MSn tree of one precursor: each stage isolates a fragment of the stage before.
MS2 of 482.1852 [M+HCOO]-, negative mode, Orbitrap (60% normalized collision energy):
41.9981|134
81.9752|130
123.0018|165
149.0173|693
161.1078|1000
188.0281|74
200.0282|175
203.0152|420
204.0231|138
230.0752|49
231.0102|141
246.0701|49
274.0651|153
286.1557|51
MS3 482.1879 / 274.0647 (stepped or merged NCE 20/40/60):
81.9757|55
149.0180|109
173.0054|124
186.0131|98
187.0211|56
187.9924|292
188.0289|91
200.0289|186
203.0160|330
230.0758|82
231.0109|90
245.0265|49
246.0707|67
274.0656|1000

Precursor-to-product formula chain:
C24H28N5O4S-, minus C11H16N2O2 gives C13H12N3O2S-
Which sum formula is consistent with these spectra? C23H27N5O2S
Please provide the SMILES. CCCC(NC(=O)c1cnc2snc(C)c2c1)C(=O)Nc1cccc(N2CCCC2)c1
